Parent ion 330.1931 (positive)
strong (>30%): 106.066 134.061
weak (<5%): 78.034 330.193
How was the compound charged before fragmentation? [M+H]+. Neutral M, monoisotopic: 329.1852. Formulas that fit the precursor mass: C12H26F3N5S (-0.8 ppm), C14H24FN5O3 (-1.5 ppm), C17H23N5O2 (+2.0 ppm); 26 CHNOPSFCl formulas within 10 ppm. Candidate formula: C17H23N5O2. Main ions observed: 134.061 C8H8NO+, 106.066 C7H8N+, 78.034 C5H4N+. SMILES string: CCn1c(C2CCN(C(=O)CCc3ccccn3)CC2)n[nH]c1=O. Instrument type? Bruker timsTOF Pro 2. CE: stepped 20/40/60 eV. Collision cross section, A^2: 182.2.
